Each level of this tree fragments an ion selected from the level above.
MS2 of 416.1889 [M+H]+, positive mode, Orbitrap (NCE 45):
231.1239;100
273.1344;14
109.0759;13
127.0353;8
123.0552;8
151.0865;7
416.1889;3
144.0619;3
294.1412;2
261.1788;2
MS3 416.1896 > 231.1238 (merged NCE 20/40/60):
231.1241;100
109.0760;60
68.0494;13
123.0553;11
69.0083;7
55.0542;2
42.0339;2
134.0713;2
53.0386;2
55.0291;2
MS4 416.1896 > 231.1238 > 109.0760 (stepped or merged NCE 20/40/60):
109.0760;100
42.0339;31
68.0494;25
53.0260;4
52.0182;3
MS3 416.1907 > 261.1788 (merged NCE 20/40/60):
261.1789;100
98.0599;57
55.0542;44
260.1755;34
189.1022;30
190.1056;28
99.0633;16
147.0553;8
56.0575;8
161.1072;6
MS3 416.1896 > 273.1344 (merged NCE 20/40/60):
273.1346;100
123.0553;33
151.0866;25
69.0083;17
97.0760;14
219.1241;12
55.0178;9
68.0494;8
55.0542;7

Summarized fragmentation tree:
C21H24F2N5O2+ -(C9H9F2NO)-> C12H15N4O+ -(C6H6N2O)-> C6H9N2+
C21H24F2N5O2+ -(C7H7F2N)-> C14H17N4O2+
{"formula": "C21H23F2N5O2", "smiles": "Cc1nn(-c2nc(=O)c(C)c(C)[nH]2)c(C)c1CCC(=O)NCc1c(F)cccc1F"}
